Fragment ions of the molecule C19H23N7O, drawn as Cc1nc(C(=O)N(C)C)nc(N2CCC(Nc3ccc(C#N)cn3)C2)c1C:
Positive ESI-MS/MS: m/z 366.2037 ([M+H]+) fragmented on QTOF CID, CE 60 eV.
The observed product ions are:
93.0452, 0.03; 103.0299, 0.11; 117.0582, 0.03; 122.0718, 0.03; 134.0717, 0.02; 144.0562, 1.00; 155.0609, 0.03; 157.0662, 0.08; 163.0983, 0.02; 170.0717, 0.03; 172.0875, 0.20; 174.1027, 0.02
CCS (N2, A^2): 191.8
